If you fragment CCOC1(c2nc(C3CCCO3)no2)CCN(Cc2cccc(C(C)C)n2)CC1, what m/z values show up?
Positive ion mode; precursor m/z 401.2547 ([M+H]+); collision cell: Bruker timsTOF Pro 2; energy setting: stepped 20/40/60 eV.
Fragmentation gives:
**30-100%** 163.1237 [C10H15N2+] 401.2560 [C22H33N4O3+]
**5-30%** 119.0731 [C8H9N+] 123.0557 [C6H7N2O+] 134.0968 [C9H12N+] 135.1044 [C9H13N+] 215.1548 [C14H19N2+] 331.2138 [C18H27N4O2+]
**0-5%** 261.1970 [C16H25N2O+]
Collision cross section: 206.5
